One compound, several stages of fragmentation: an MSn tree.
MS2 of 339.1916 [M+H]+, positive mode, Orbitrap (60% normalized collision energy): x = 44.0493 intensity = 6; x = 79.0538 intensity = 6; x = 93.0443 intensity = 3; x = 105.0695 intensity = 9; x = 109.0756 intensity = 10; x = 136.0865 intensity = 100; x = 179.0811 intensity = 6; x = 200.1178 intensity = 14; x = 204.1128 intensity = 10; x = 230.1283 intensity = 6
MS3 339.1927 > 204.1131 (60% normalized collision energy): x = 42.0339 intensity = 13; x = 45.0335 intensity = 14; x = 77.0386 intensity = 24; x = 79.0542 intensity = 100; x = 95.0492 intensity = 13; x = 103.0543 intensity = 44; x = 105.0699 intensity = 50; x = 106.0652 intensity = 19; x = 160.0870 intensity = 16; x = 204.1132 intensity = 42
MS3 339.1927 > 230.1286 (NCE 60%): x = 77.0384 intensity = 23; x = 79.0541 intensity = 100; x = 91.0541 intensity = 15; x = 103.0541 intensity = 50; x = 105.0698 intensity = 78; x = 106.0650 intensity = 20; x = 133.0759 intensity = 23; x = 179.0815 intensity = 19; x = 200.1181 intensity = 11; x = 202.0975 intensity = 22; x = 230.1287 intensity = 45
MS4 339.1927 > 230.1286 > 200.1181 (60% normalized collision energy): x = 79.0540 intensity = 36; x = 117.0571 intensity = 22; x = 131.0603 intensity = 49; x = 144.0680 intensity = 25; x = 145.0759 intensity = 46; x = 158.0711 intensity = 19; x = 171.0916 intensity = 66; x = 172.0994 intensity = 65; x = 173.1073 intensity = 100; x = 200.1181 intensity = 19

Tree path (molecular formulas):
C18H23N6O+ -(C7H9N3)-> C11H14N3O+
C18H23N6O+ -(C5H7N3)-> C13H16N3O+ -(CH2O)-> C12H14N3+
formula: C18H22N6O
smiles: Cc1cncnc1N1CCN(C(=O)c2cc3c(nn2)CCCC3)CC1
